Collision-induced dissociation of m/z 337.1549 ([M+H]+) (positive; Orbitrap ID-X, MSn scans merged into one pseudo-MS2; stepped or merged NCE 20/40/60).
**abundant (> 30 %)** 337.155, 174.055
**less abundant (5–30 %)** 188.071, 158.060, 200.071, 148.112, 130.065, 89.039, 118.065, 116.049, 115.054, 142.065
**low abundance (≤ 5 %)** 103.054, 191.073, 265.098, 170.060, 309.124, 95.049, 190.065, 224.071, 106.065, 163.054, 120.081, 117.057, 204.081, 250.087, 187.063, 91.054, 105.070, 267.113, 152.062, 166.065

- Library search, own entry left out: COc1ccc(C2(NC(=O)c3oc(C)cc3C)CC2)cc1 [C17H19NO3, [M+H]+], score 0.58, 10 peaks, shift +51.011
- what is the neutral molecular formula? C20H20N2O3
- Which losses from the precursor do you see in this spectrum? C2H4 (ethylene) to 309.124
- Structural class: Alkaloids and derivatives / Schizozygine alkaloids
- NP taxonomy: Alkaloids / Tyrosine alkaloids
- Inferred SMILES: O=C1CC23C=CCN4CCC5c6cc7c(cc6N1C5(CC2)C43)OCO7
- Compound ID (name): Schizozygine
